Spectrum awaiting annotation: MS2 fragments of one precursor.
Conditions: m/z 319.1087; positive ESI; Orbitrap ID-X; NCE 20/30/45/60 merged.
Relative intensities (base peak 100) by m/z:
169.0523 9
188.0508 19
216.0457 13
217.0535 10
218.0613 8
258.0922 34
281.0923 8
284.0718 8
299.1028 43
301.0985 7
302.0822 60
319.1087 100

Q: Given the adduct [M+H]+, what is the neutral mass? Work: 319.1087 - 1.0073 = 318.1014 Da.
Candidates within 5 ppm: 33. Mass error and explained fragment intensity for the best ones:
C16H15FN2O4 -0.5 ppm, 93%
C12H20ClN4O2P +0.6 ppm, 72%
C10H23ClN2O5S -0.6 ppm, 73%
C8H17ClF2N6O3 -1.4 ppm, 69%
C8H19FN4O6S +1.5 ppm, 73%
Only C16H15FN2O4 explains m/z 299.1028, assigning it to C16H15N2O4+; C10H23ClN2O5S does not.
Consensus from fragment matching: C16H15FN2O4 (-0.5 ppm error, RDBE 10).
Main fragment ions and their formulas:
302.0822 C16H13FNO4+, loss of ammonia (H3N)
299.1028 C16H15N2O4+, loss of hydrogen fluoride (FH)
284.0718 C16H11FNO3+, loss of H5NO
281.0923 C16H13N2O3+, loss of FH3O
258.0922 C15H13FNO2+, loss of CH3NO2
218.0613 C12H9FNO2+, loss of C4H7NO2
217.0535 C12H8FNO2+, loss of C4H8NO2
216.0457 C12H7FNO2+, loss of C4H9NO2
188.0508 C11H7FNO+, loss of C5H9NO3
Which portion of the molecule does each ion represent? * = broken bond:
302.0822 *C1(c2c(F)cc3c(=O)c(C(=O)O)cn4c3c2OCC4C)CC1
299.1028 *c1cc2c(=O)c(C(=O)O)cn3c2c(c1C1(N)CC1)OCC3C
284.0718 *C(=O)c1cn2c3c(c(C4(*)CC4)c(F)cc3c1=O)OCC2C
281.0923 *C(=O)c1cn2c3c(c(C4(N)CC4)c(*)cc3c1=O)OCC2C
So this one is Pazufloxacin, C16H15FN2O4, with SMILES CC1COc2c(C3(N)CC3)c(F)cc3c(=O)c(C(=O)O)cn1c23.
Ontology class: Quinolines and derivatives / Quinoline carboxylic acids
